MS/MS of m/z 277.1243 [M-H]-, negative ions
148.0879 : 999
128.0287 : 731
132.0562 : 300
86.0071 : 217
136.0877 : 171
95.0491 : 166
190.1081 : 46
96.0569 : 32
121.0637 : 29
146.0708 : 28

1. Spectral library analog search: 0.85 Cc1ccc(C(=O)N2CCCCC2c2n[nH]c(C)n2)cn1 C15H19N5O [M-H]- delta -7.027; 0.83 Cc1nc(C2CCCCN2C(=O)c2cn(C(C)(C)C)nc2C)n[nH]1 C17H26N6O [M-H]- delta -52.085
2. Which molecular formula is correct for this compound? C12H18N6S
3. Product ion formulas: 148.0879 C8H10N3-, 136.0877 C7H10N3-, 132.0562 C7H6N3-, 128.0287 C4H6N3S-, 95.0491 C4H5N3-
4. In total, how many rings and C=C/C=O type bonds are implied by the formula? 7
5. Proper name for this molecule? 1-(3-ethyl-1,2,4-thiadiazol-5-yl)-2-(5-methyl-1H-1,2,4-triazol-3-yl)piperidine
6. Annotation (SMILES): CCc1nsc(N2CCCCC2c2n[nH]c(C)n2)n1
7. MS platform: Bruker timsTOF Pro 2
8. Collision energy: 40 eV
9. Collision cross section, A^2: 170.9
